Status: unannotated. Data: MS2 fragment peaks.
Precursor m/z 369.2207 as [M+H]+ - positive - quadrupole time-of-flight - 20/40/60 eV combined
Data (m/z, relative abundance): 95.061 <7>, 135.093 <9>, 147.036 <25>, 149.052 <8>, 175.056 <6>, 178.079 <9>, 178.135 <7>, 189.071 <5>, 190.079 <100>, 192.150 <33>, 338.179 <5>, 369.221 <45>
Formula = C20H25FN6
Smiles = n1cnc(N(C)CC2CCCN(C)C2c2cnn(C)c2)c2cccc(F)c12
